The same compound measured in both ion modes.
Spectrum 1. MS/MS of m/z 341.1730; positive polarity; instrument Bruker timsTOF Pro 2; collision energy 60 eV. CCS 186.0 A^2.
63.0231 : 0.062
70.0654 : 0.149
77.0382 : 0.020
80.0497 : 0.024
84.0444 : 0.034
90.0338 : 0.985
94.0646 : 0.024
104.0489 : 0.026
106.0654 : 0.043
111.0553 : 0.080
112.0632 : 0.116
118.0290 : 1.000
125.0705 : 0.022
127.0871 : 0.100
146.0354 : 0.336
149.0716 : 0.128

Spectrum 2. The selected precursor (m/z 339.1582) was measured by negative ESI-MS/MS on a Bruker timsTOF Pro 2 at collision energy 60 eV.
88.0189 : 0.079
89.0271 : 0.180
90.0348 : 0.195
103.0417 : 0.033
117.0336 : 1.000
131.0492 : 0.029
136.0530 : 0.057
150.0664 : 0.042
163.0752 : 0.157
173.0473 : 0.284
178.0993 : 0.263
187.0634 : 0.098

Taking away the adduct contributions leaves 340.1657 from 341.1730 as [M+H]+; 340.1655 from 339.1582 as [M-H]-.
Empirical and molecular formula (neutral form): C17H20N6O2. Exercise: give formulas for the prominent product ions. from the [M+H]+ precursor, 149.0716 C8H9N2O+, 146.0354 C7H4N3O+, 118.0290 C7H4NO+, 90.0338 C6H4N+, 70.0654 C4H8N+. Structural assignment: COc1c(C2CCCN2C(=O)c2ccc3[nH]nnc3c2)c(C)nn1C.
